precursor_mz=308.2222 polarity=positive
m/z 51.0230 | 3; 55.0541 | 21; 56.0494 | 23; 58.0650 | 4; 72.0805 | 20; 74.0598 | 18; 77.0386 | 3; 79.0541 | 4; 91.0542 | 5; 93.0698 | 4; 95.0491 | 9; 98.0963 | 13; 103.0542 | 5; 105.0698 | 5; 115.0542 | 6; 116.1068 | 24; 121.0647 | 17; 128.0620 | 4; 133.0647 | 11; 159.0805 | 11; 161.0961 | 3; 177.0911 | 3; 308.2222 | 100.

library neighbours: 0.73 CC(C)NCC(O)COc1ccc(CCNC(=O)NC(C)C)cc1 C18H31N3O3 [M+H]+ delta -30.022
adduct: [M+H]+
neutral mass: 307.2147
candidate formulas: C18H29NO3 (+0.6 ppm), C11H29N7OS (-1.6 ppm), C12H30N5O2P (+3.9 ppm); 6 CHNOPSFCl formulas within 5 ppm
formula: C18H29NO3
fragments: 116.1068 C6H14NO+, 56.0494 C3H6N+, 55.0541 C4H7+
class: Phenols / Tyrosols and derivatives
smiles: CC(C)NCC(O)COc1ccc(CCOCC2CC2)cc1
name: Levobetaxolol
instrument: Orbitrap ID-X, MSn scans merged into one pseudo-MS2
collision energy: NCE 20/40/45/60 merged
